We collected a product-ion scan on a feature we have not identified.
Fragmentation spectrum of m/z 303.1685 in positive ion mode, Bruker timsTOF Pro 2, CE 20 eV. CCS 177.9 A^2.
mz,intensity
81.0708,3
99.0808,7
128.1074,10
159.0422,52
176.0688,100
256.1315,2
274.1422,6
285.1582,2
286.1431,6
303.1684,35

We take [M+H]+, so the intact neutral weighs 303.1685 - 1.0073 = 302.1612 Da.
Of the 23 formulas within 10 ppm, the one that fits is C15H21F3N2O (+2.1 ppm, RDBE 5).
Observed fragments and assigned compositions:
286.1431 C15H19F3NO+, loss of ammonia (H3N)
274.1422 C14H19F3NO+, loss of CH3N
176.0688 C8H9F3N+, loss of C7H13NO
159.0422 C8H6F3+, loss of C7H16N2O
128.1074 C7H14NO+, loss of C8H8F3N
99.0808 C6H11O+, loss of C9H11F3N2
81.0708 C6H9+, loss of C9H13F3N2O
Fragment-to-structure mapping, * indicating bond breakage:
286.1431 *CC(CC(C)C)C(=O)NCc1ccc(C(F)(F)F)cc1
274.1422 *C(CC(C)C)C(=O)NCc1ccc(C(F)(F)F)cc1
176.0688 *NCc1ccc(C(F)(F)F)cc1
159.0422 *Cc1ccc(C(F)(F)F)cc1
The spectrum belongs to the C15H21F3N2O compound CC(C)CC(CN)C(=O)NCc1ccc(C(F)(F)F)cc1.
